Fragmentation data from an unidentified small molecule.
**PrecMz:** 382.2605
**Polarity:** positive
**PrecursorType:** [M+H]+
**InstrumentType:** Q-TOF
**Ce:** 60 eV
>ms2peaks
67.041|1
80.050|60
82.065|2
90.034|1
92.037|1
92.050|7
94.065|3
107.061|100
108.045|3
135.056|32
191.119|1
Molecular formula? C22H31N5O. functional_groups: amide; tertiary amine; pyridine; piperidine; pyrazole. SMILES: CCC(C)n1ncc(C(=O)NC2CCN(Cc3cccnc3)CC2)c1C1CC1. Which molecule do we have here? 1-(butan-2-yl)-5-cyclopropyl-N-{1-[(pyridin-3-yl)methyl]piperidin-4-yl}-1H-pyrazole-4-carboxamide.
